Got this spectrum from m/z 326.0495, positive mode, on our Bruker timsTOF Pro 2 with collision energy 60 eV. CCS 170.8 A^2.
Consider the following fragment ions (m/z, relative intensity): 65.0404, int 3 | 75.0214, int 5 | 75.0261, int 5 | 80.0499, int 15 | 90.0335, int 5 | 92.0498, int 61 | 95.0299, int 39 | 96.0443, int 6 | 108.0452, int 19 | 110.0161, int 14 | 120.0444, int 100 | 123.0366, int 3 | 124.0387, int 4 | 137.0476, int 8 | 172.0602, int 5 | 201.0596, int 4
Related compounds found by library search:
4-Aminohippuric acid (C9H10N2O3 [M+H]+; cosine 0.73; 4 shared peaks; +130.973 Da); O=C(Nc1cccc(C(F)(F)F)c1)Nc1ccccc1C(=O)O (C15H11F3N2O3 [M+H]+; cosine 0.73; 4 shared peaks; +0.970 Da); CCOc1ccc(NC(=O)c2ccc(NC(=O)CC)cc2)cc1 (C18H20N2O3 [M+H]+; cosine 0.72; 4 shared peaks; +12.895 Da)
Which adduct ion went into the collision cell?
[M+H]+
State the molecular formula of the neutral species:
C14H12FNO5S
Total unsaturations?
9
Candidate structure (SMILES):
COc1ccc(F)cc1S(=O)(=O)Nc1ccc(C(=O)O)cc1
Common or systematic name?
4-(5-fluoro-2-methoxybenzenesulfonamido)benzoic acid
